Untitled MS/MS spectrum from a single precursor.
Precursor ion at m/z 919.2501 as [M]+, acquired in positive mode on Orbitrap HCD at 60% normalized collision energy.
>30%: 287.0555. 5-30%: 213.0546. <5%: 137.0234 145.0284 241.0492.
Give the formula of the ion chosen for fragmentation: C42H47O23+. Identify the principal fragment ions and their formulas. 287.0555 C15H11O6+, 213.0546 C13H9O3+. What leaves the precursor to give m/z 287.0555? C27H36O17. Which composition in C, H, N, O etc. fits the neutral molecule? C42H47O23+. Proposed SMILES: COc1cc(C=CC(=O)OCC2OC(OCC3OC(Oc4cc5c(O)cc(O)cc5[o+]c4-c4ccc(O)c(O)c4)C(OC4OCC(O)C(O)C4O)C(O)C3O)C(O)C(O)C2O)ccc1O. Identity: Cyanidin 3-xylosyl(feruloylglucosyl)galactoside. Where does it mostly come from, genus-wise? Daucus.
